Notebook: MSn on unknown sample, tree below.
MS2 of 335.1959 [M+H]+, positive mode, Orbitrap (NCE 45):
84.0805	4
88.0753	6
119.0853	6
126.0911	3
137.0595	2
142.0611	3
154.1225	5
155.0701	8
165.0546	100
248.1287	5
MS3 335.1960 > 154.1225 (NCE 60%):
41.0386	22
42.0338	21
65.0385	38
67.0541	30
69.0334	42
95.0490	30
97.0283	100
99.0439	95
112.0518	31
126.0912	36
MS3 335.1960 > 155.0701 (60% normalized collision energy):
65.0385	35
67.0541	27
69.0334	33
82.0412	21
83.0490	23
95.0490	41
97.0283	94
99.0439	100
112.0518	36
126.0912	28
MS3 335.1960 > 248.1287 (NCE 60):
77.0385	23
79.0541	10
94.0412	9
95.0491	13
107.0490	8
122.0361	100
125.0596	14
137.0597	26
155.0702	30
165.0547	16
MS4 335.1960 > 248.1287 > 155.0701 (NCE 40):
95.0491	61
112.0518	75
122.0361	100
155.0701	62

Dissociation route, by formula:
C18H27N2O4+ -(C9H11NO3)-> C9H16NO+
C18H27N2O4+ -(C4H9NO)-> C14H18NO3+
{"formula": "C18H26N2O4", "smiles": "COc1cc(OC)cc(C(=O)NCC2(N3CCOCC3)CCC2)c1"}
